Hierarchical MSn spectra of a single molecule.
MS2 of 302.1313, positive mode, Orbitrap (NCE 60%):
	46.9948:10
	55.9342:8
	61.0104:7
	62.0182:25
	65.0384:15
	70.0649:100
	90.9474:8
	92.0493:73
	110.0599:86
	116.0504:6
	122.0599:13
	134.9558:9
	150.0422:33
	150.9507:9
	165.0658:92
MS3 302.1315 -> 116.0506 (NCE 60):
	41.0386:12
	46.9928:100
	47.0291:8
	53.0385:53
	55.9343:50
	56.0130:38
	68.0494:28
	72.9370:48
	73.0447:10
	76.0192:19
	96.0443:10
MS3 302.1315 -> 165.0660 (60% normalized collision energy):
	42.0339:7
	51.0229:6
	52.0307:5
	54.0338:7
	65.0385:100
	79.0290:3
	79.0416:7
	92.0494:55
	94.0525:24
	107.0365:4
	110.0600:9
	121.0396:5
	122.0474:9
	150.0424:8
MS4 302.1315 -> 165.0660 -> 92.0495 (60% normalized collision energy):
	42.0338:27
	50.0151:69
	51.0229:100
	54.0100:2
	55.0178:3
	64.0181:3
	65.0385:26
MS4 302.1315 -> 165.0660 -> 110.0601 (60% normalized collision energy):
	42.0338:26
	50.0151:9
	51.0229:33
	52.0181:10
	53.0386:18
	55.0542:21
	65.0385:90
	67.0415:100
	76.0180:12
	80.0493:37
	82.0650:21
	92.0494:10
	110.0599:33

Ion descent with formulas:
C13H18F2N3O3+ -(C8H11FN2O2)-> C5H7FNO+
C13H18F2N3O3+ -(C5H9F2NO)-> C8H9N2O2+ -(C2H3NO2)-> C6H6N+
C13H18F2N3O3+ -(C5H9F2NO)-> C8H9N2O2+ -(C2HNO)-> C6H8NO+
1. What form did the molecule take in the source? [M+H]+
2. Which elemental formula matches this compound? C13H17F2N3O3
3. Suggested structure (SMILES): COc1ccc(C)nc1NC(=O)N1CCC(OC(F)F)C1
